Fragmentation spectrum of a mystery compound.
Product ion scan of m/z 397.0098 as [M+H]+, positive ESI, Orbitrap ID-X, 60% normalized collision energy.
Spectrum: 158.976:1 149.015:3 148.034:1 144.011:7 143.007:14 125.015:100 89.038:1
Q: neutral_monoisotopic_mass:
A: 396.0022
Q: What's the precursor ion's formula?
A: C18H16Cl3N2S+
Q: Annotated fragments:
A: 125.015 C7H6Cl+
Q: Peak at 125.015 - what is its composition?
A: C7H6Cl+
Q: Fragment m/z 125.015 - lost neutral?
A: C11H10Cl2N2S
Q: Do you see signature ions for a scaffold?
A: 125.015 = chlorobenzyl
Q: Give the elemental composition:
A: C18H15Cl3N2S
Q: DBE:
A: 11
Q: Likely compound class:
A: Halobenzenes
Q: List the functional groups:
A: thioether; benzene ring; imidazole; aryl chloride
Q: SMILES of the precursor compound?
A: c1(Cl)cc(Cl)ccc1C(Cn1ccnc1)SCc1ccc(Cl)cc1
